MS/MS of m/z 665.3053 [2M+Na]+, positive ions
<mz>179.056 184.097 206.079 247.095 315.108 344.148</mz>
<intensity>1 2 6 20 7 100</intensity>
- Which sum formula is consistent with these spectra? C17H23NO5
- Can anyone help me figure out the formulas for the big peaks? 206.079 C9H13NNaO3+
- What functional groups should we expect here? carboxylic acid, amide, benzene ring, pyrrolidine
- Which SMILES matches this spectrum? CCOc1ccccc1OCCCC(=O)N1CCCC1C(=O)O
- Instrument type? Bruker timsTOF Pro 2
- CE: 60 eV
- Collision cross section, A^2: 232.8
